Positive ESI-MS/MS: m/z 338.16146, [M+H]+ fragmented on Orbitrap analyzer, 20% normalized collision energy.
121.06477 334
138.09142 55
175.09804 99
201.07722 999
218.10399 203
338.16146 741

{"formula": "C18H19N5O2", "smiles": "n1ccccc1Cn1ccc(NC(=O)NCCc2ccc(O)cc2)n1"}
